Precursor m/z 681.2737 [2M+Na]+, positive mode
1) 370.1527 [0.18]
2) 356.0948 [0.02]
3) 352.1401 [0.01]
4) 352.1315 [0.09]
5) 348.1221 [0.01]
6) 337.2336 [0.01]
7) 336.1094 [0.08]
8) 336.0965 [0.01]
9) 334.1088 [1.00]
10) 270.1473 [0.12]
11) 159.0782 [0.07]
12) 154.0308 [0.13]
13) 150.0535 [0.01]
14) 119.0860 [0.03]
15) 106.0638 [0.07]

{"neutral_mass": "329.1427", "formula": "C19H20FNO3", "fragments": "352.1315 C19H20FNNaO3+, 159.0782 C9H12NaO+, 106.0638 C5H9NNa+", "smiles": "COc1ccc(CC(=O)N2CCCc3ccc(F)cc32)cc1OC", "instrument": "Bruker timsTOF Pro 2", "collision_energy": "40 eV", "ccs": "261.8"}
